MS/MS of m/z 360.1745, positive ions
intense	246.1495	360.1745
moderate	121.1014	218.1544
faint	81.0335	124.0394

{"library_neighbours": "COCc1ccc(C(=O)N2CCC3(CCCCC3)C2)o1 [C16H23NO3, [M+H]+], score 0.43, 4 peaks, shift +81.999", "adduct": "[M+H]+", "neutral_mass": "359.1667", "formula": "C19H25N3O2S", "name": "N-(1-{bicyclo[2.2.1]heptan-2-yl}ethyl)-5-{[(1-methyl-1H-imidazol-2-yl)sulfanyl]methyl}furan-2-carboxamide", "smiles": "CC(NC(=O)c1ccc(CSc2nccn2C)o1)C1CC2CCC1C2", "instrument": "Bruker timsTOF Pro 2", "collision_energy": "20 eV", "ccs": "191.6"}
